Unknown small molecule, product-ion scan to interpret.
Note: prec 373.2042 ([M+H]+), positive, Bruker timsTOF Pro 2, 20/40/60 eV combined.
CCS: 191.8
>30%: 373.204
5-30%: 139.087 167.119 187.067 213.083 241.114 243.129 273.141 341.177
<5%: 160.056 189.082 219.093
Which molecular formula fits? C20H25FN4O2. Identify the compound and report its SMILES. COCc1cc(N2CCC(N3CCCNC3=O)CC2)c2cc(F)ccc2n1.
